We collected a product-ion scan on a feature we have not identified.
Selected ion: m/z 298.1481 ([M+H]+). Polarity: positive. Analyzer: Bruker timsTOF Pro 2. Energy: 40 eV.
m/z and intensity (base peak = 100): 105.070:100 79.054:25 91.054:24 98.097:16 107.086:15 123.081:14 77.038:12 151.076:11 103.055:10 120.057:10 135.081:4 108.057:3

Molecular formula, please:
C15H23NO3S
Write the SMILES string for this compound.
COc1cc(C)c(C)cc1S(=O)(=O)N1CCC(C)CC1
